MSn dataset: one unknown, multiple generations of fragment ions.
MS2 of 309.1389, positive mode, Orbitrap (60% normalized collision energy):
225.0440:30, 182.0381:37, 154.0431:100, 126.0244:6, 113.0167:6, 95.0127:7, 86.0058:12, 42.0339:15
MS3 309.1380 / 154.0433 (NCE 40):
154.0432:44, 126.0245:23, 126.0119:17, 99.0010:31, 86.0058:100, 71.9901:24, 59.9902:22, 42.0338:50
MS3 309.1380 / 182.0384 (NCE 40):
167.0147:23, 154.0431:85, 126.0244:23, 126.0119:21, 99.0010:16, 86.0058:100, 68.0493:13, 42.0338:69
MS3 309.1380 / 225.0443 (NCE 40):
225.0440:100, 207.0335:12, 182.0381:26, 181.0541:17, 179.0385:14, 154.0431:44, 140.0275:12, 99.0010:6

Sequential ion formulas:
C14H21N4O2S+, minus C6H12 gives C8H9N4O2S+
ADDUCT	[M+H]+
FORMULA	C14H20N4O2S
SMILES	CCCCCCn1c(=O)c2c(nc3n2CCS3)n(C)c1=O
